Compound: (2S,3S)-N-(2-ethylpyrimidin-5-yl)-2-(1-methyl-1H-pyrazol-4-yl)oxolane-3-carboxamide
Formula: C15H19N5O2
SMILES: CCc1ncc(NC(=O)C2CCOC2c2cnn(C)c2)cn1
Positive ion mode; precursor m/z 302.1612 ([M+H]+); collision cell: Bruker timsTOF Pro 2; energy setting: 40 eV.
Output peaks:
strong (>30%): 150.067
medium (5-30%): 135.043
weak (<5%): 95.061 107.061 122.072 153.102
